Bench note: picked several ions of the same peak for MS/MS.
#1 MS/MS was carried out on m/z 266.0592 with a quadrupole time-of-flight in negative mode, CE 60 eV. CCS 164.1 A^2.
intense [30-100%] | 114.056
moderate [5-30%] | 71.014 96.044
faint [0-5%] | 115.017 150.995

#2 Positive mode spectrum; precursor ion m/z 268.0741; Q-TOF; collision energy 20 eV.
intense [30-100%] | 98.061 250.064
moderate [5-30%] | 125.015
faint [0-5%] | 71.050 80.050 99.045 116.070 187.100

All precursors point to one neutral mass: 267.0665 from 266.0592 as [M-H]-; 267.0668 from 268.0741 as [M+H]+.
Question: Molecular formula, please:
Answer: C13H14ClNO3
Question: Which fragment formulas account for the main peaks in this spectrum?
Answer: from the [M+H]+ precursor, 250.064 C13H13ClNO2+; 125.015 C7H6Cl+; 116.070 C5H10NO2+; 99.045 C5H7O2+; 98.061 C5H8NO+
Question: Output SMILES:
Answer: O=C(Cc1cccc(Cl)c1)NC1CC(C(=O)O)C1
